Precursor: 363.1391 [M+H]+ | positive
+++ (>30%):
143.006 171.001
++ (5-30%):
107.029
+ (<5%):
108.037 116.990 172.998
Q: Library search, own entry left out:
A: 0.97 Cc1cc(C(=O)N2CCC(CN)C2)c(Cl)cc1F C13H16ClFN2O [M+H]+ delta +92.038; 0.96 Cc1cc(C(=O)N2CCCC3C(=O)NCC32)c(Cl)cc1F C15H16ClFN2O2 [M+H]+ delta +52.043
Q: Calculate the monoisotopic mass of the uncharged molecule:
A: 362.1310
Q: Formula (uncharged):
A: C18H20ClFN4O
Q: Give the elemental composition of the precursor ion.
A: C18H21ClFN4O+
Q: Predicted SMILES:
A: Cc1ccc(C(=O)N2CCC(n3ncc4c3CNC4)CC2)c(F)c1Cl
Q: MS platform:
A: Bruker timsTOF Pro 2
Q: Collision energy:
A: 60 eV
Q: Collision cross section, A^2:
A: 177.2
